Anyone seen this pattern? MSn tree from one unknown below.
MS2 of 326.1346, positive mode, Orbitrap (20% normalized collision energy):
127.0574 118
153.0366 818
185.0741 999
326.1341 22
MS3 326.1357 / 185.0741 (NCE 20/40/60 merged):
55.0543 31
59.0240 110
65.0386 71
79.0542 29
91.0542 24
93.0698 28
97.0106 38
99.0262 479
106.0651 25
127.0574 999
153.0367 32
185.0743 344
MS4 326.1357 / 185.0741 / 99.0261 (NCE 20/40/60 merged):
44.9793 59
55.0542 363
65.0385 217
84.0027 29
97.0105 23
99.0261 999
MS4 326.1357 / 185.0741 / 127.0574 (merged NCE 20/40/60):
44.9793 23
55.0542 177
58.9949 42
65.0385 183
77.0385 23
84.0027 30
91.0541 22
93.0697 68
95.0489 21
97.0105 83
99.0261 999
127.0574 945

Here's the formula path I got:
C15H24N3OS2+, minus C7H11NS gives C8H13N2OS+, minus C3H6N2O gives C5H7S+
C15H24N3OS2+, minus C7H11NS gives C8H13N2OS+, minus CH2N2O gives C7H11S+
{"adduct": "[M+H]+", "formula": "C15H23N3OS2", "smiles": "CCc1c(C(=O)NNC(=S)NC2CCCCC2)csc1C"}
